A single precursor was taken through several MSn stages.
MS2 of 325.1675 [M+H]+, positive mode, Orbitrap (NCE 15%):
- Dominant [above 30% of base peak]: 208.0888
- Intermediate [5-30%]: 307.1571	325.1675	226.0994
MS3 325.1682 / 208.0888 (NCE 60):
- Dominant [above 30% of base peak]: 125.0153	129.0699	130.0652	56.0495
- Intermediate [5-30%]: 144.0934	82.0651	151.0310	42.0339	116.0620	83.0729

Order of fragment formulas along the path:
C17H26ClN2O2+, minus C5H11NO2 gives C12H15ClN+
What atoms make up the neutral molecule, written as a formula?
C17H25ClN2O2
Report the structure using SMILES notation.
CC(C)CNC(=O)N1CCC(C(O)c2ccc(Cl)cc2)CC1
